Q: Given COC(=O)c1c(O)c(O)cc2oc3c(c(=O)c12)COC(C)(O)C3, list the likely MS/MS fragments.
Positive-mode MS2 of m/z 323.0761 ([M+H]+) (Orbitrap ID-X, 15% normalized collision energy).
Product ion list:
245.0449=69%; 305.0665=100%; 323.0770=46%
